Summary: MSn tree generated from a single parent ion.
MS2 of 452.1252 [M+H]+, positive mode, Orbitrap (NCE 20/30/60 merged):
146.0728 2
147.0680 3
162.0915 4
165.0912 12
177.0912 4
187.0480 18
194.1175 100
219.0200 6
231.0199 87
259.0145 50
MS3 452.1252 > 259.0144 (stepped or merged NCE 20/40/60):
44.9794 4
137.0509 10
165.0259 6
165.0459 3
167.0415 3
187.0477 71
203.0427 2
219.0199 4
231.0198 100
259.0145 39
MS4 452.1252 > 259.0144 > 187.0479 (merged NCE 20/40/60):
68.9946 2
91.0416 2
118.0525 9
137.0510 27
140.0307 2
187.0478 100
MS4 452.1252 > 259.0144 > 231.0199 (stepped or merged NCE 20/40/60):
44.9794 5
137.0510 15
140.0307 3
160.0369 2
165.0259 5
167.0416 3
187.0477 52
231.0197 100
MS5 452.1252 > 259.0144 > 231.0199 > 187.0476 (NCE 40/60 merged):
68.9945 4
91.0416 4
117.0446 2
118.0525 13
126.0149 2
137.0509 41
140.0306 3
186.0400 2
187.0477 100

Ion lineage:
C21H21F3N3O3S+ -(C11H15NO2)-> C10H6F3N2OS+ -(C2OS)-> C8H6F3N2+
C21H21F3N3O3S+ -(C11H15NO2)-> C10H6F3N2OS+ -(CO)-> C9H6F3N2S+ -(CS)-> C8H6F3N2+
1. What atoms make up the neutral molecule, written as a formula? C21H20F3N3O3S
2. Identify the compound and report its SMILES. N1(C(=O)CSc2nc(C)cc(C(F)(F)F)c2C#N)CCc2cc(OC)c(OC)cc2C1
